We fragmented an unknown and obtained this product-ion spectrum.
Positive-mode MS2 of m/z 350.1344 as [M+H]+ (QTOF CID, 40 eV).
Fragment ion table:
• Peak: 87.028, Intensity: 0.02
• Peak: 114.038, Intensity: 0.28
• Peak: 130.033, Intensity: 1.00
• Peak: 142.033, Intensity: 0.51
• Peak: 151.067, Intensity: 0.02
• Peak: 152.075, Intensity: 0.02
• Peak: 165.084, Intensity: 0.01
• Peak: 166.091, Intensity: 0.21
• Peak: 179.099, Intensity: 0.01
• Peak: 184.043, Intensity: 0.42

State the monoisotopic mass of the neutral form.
349.1260
Interpret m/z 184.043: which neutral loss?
C9H11FN2
Based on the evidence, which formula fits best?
C17H20FN3O2S
Please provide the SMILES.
Cc1sc(=O)n(CCC(=O)N2CCN(C)c3cc(F)ccc32)c1C
